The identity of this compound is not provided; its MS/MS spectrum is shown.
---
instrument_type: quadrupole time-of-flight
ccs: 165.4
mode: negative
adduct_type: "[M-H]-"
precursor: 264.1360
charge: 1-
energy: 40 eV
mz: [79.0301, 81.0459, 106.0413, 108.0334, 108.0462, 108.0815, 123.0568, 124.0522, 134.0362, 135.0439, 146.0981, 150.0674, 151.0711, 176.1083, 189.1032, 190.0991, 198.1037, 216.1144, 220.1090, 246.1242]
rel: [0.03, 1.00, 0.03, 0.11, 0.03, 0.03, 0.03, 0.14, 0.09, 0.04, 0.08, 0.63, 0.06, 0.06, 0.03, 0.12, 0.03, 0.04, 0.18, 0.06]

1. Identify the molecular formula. C13H19N3O3
2. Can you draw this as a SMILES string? Cc1c[nH]nc1C(=O)NC1CC(O)C12CCOCC2
3. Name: N-[(1R,3R)-3-hydroxy-7-oxaspiro[3.5]nonan-1-yl]-4-methyl-1H-pyrazole-3-carboxamide
